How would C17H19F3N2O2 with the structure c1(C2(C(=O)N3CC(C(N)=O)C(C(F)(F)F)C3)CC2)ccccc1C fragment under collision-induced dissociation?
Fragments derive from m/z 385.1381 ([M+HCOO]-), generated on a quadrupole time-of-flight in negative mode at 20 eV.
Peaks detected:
- Big peaks, 30-100%: 319.1260 [C17H17F2N2O2-], 299.1199 [C17H16FN2O2-], 279.1128 [C17H15N2O2-], 174.0927 [C11H12NO-]
- Mid-size peaks, 5-30%: 339.1328 [C17H18F3N2O2-], 279.1222, 112.0206 [C5H3FNO-]
- Small peaks, 0-5%: 320.1351
Collision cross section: 181.1
